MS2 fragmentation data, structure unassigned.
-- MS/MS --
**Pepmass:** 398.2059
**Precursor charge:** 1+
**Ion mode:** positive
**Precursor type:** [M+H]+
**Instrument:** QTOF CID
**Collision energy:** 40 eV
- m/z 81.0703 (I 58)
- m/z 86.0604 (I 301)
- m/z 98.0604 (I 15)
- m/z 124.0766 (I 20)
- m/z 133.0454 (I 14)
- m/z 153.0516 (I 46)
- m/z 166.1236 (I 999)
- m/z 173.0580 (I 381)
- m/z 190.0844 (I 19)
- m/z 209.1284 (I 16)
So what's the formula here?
C20H26F3N3O2
SMILES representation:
O=C(NCc1ccccc1CC(F)(F)F)NC1CCCC(N2CCCC2=O)C1
